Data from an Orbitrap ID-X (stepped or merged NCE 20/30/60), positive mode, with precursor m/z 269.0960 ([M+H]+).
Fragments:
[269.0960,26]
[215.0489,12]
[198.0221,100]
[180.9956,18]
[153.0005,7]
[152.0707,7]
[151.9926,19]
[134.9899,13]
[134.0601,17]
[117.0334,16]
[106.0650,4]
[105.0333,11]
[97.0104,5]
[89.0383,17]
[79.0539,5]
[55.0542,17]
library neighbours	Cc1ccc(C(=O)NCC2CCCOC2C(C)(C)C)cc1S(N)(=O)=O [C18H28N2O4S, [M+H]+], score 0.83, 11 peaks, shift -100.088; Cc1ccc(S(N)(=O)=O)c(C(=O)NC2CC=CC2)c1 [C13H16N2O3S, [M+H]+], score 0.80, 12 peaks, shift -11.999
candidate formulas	C10H10F2N6O (+1.1 ppm), C12H16N2O3S (+2.1 ppm), C11H18ClFO4 (+3.6 ppm), C10H18FO5P (+4.2 ppm); 15 CHNOPSFCl formulas within 5 ppm
formula	C12H16N2O3S
fragments	198.0221 C8H8NO3S+, 180.9956 C8H5O3S+, 151.9926 C7H4O2S+, 134.9899 C7H3OS+, 134.0601 C8H8NO+, 117.0334 C8H5O+, 89.0383 C7H5+, 55.0542 C4H7+
diagnostic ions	105.0333 = benzoyl
groups	amide, sulfonamide, benzene ring
smiles	Cc1ccc(S(N)(=O)=O)c(C(=O)NCC2CC2)c1
